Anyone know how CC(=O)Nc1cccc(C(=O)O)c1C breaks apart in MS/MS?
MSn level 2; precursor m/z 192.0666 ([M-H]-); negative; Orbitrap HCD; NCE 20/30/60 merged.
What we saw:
peak 41.0029 3 <C2HO->
peak 41.9981 11 <CNO->
peak 58.0294 27 <C2H4NO->
peak 106.0658 40 <C7H8N->
peak 130.0658 5 <C9H8N->
peak 148.0765 100 <C9H10NO->
peak 192.0663 8 <C10H10NO3->
